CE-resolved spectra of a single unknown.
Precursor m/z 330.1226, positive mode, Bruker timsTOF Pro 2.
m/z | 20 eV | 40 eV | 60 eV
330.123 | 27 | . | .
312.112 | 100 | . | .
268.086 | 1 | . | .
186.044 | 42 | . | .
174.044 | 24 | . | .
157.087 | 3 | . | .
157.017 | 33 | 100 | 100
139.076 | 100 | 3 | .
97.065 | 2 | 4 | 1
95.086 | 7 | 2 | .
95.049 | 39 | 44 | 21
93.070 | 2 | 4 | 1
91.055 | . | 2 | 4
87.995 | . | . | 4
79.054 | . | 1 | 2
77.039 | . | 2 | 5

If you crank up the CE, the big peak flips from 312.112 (C14H19ClN3O3+) to 157.017 (C6H6ClN2O+).
1. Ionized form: [M+H]+
2. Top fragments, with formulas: 312.112 C14H19ClN3O3+, 186.044 C7H9ClN3O+, 174.044 C6H9ClN3O+, 157.017 C6H6ClN2O+, 139.076 C8H11O2+, 95.049 C6H7O+
3. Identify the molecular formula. C14H20ClN3O4
4. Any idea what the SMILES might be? N(CC(C(=O)O)C1CCOCC1)C(=O)c1nn(C)c(C)c1Cl
